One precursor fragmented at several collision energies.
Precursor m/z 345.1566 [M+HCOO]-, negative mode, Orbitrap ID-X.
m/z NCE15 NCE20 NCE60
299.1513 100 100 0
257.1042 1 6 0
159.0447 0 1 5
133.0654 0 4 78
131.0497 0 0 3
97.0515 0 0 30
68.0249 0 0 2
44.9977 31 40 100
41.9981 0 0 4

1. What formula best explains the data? C16H20N4O2
2. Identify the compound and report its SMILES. CC(C)n1cnnc1CNC(=O)C1CCOc2ccccc21
